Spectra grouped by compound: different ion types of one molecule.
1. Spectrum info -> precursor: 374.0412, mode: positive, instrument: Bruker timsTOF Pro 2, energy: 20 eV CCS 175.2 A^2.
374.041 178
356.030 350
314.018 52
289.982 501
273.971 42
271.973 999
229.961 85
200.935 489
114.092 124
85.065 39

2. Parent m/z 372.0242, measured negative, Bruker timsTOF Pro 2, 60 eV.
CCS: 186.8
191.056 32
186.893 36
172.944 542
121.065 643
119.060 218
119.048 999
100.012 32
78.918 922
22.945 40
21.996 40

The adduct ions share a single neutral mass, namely 373.0339 from 374.0412 as [M+H]+; 373.0315 from 372.0242 as [M-H]-.
From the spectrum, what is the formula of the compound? C15H17BrFNO4
Fragment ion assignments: from the [M-H]- precursor, 78.918 Br-
Canonical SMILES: c1cc(Br)c(F)cc1C(=O)N(CCC(=O)O)C1CCOCC1
